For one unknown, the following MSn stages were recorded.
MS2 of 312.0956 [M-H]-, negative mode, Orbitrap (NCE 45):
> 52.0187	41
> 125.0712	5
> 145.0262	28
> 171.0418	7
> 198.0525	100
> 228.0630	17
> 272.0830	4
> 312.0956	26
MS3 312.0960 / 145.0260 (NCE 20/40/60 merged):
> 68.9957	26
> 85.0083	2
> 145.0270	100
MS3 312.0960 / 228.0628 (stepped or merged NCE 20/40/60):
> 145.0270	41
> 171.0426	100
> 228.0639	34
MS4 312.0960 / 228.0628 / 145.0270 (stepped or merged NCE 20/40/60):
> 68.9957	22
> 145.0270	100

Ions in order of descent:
C14H13F3N3O2-, minus C7H9N3O2 gives C7H4F3-
{"formula": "C14H14F3N3O2", "smiles": "Cn1c(NCc2cccc(C(F)(F)F)c2)cc(=O)n(C)c1=O"}
